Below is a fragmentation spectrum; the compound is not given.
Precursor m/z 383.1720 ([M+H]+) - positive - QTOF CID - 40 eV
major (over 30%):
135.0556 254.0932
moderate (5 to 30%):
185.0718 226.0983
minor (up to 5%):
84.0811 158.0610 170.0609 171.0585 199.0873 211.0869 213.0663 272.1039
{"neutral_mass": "382.1641", "precursor_ion": "C20H23N4O4+", "fragments": "254.0932 C14H12N3O2+; 226.0983 C13H12N3O+; 185.0718 C11H9N2O+; 170.0609 C11H8NO+; 135.0556 C7H7N2O+", "diagnostic_ions": "84.0811 = tetrahydropyridinium (piperidine type)", "formula": "C20H22N4O4", "rdbe": "12", "groups": "carboxylic acid, amide, benzene ring, piperidine, pyrimidine", "smiles": "Cc1ncc(C(=O)Nc2cccc(C(=O)N3CCCCC3C(=O)O)c2)c(C)n1"}
